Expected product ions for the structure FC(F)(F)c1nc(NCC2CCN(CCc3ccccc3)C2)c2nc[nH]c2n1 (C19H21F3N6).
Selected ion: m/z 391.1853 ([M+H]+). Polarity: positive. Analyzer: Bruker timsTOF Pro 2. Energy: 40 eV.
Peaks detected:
less abundant, 5-30% at m/z 134.0967 186.1281 188.1438 216.0492 256.0813 270.0962 391.1848.
abundant, >30% at m/z 105.0701.
